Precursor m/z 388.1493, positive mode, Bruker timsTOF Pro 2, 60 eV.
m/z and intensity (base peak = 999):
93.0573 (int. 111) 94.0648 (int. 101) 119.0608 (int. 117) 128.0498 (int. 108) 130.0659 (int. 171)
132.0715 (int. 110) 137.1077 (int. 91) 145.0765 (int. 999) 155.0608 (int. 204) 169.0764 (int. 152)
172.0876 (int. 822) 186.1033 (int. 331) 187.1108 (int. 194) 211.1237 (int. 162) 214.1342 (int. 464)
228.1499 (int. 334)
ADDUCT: [M+H]+
FORMULA: C20H22FN3O2S
RDBE: 11
SMILES: Cc1c(C(C)(C)C)nn(-c2ccccc2)c1NS(=O)(=O)c1ccc(F)cc1
